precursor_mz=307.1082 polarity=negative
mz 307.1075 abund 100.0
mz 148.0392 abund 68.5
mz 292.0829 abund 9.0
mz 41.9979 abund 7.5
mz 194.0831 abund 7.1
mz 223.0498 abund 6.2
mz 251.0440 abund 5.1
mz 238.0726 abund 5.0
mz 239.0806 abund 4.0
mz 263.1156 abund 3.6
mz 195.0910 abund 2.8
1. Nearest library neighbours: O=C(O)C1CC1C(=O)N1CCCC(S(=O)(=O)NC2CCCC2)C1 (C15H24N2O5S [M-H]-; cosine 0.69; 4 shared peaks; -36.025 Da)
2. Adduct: [M-H]-
3. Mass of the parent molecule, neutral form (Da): 308.1161
4. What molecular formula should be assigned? C18H16N2O3
5. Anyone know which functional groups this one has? amide, lactam, benzene ring
6. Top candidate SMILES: c1cc2c(cc1NC(=O)C1CC1)C(=O)Nc1cc(C)ccc1O2
7. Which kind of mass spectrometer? Orbitrap ID-X
8. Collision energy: merged NCE 20/45/60
